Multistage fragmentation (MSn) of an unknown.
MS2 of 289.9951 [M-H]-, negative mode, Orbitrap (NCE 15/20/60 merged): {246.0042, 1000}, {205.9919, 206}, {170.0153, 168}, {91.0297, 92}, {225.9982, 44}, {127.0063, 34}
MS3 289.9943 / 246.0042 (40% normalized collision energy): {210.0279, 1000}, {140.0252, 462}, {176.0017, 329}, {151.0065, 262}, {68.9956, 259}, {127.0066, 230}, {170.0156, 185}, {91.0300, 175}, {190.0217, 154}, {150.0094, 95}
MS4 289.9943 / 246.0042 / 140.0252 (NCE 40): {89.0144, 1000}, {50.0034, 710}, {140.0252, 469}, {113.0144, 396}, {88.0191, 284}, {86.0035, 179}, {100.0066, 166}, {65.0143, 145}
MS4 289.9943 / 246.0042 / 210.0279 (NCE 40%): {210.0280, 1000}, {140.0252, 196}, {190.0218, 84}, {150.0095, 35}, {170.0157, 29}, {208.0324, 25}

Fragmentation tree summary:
C10H4ClF3N3O2-, minus CO2 gives C9H4ClF3N3-, minus CH2ClF3 gives C8H2N3-
C10H4ClF3N3O2-, minus CO2 gives C9H4ClF3N3-, minus ClH gives C9H3F3N3-
formula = C10H5ClF3N3O2
smiles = O=C(O)c1cnn(-c2ncccc2Cl)c1C(F)(F)F
name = 1-(3-chloropyridin-2-yl)-5-(trifluoromethyl)-1H-pyrazole-4-carboxylic acid
